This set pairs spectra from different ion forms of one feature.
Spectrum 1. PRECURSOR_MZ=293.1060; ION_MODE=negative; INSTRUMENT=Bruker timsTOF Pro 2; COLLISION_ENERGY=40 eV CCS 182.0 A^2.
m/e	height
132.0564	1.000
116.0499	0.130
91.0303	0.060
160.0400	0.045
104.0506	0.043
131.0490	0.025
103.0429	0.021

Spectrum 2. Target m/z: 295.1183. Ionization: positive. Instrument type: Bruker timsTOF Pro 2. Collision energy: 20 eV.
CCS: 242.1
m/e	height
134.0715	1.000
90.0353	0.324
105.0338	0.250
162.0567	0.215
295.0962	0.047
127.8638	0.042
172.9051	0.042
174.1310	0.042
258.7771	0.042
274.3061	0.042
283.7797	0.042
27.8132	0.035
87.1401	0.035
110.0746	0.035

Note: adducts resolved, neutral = 294.1133 from 293.1060 as [M-H]-, 294.1110 from 295.1183 as [M+H]+.
Q: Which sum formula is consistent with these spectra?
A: C16H14N4O2
Q: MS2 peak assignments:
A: from the [M-H]- precursor, 160.0400 C9H6NO2-; 132.0564 C7H6N3-; 116.0499 C8H6N-; 104.0506 C7H6N-
Q: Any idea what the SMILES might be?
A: O=C(CNC(=O)c1ccccc1)Nc1cccc2[nH]ncc12
